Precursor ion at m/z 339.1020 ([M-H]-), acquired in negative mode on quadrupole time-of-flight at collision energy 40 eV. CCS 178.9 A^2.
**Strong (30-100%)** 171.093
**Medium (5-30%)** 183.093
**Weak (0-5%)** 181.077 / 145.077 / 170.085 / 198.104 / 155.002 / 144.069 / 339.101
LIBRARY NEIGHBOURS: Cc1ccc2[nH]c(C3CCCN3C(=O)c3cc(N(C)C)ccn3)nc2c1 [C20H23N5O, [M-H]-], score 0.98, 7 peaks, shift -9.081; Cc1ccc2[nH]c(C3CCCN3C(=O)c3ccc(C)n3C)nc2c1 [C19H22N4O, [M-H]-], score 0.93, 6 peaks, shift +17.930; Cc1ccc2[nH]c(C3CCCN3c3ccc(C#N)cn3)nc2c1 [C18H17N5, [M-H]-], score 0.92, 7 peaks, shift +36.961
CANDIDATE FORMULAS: C18H17ClN4O (+0.6 ppm), C14H22ClFO6 (+1.1 ppm), C12H18F6O4 (-4.9 ppm), C9H20ClF3N4O4 (-9.5 ppm); 87 CHNOPSFCl formulas within 10 ppm
FORMULA: C18H17ClN4O
FRAGMENTS: 183.093 C12H11N2-; 181.077 C12H9N2-; 171.093 C11H11N2-
RDBE: 12
GROUPS: amide; benzene ring; pyridine; pyrrolidine; imidazole; aryl chloride
SMILES: O=C(c1ccc(Cl)cn1)N1CCCC1c1nc2cc(C)ccc2[nH]1
